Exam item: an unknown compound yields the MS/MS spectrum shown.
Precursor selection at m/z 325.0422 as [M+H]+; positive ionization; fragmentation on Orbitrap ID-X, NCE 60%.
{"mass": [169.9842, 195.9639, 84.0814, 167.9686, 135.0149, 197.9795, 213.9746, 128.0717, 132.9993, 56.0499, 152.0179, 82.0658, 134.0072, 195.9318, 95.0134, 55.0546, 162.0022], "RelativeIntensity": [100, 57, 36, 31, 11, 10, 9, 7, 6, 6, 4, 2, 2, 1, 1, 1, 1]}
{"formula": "C14H13ClN2O3S", "groups": "carboxylic acid, amide, pyridine, piperidine, thiophene, aryl chloride", "smiles": "O=C(O)C1CCCCN1C(=O)c1sc2ncccc2c1Cl"}
